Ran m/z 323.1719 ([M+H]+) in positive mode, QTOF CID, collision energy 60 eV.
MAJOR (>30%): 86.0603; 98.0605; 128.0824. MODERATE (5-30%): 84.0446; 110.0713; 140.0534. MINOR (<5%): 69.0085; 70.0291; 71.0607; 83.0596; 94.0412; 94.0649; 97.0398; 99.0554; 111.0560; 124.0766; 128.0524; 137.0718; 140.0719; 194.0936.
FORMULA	C15H22N4O4
SMILES	CC(=O)N1CC(C(=O)N2CCOC(c3noc(C(C)C)n3)C2)C1
NAME	1-(3-{2-[5-(propan-2-yl)-1,2,4-oxadiazol-3-yl]morpholine-4-carbonyl}azetidin-1-yl)ethan-1-one
